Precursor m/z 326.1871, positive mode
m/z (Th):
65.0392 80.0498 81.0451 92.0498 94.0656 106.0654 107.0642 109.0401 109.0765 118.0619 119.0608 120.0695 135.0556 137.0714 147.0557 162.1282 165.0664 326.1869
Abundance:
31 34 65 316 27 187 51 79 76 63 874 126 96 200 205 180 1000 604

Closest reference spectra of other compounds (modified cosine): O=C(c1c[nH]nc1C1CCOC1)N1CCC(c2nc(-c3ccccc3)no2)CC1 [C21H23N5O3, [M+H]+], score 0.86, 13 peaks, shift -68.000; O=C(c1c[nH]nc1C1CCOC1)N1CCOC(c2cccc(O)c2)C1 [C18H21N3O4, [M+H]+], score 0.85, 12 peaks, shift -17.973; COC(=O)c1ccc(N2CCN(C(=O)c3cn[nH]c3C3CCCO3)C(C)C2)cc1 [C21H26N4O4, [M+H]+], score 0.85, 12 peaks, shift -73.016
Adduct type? [M+H]+
Deduce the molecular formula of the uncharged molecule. C19H23N3O2
Major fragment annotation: 165.0664 C8H9N2O2+; 147.0557 C8H7N2O+; 137.0714 C7H9N2O+; 119.0608 C7H7N2+; 92.0498 C6H6N+
Inferred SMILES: CC(C)C1CN(C(=O)c2c[nH]nc2C2CCOC2)c2ccccc21
Title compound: 1-[3-(oxolan-3-yl)-1H-pyrazole-4-carbonyl]-3-(propan-2-yl)-2,3-dihydro-1H-indole
MS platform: Bruker timsTOF Pro 2
Which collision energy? 20/40/60 eV combined
CCS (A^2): 177.7
